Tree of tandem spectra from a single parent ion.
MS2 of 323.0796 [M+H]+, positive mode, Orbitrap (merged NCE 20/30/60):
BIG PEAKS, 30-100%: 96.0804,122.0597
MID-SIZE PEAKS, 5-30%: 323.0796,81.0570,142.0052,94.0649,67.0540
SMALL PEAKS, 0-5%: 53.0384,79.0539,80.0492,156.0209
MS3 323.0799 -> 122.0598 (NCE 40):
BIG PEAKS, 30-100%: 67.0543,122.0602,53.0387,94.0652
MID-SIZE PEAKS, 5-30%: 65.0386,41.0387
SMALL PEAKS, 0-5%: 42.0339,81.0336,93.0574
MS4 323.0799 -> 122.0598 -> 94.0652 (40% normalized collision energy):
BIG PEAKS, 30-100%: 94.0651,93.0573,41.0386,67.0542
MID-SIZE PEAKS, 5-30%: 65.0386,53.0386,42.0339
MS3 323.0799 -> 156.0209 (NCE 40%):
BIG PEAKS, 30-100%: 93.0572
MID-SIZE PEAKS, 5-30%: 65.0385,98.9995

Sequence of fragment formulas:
C15H16ClN2O4+ -(C8H8ClNO3)-> C7H8NO+ -(CO)-> C6H8N+
C15H16ClN2O4+ -(C8H9NO3)-> C7H7ClNO+
Q: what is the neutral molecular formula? C15H15ClN2O4
Record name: 2-[2-chloro-4-(2,5-dimethyl-1H-pyrrole-3-amido)phenoxy]acetic acid
Report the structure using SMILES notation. Cc1cc(C(=O)Nc2ccc(OCC(=O)O)c(Cl)c2)c(C)[nH]1
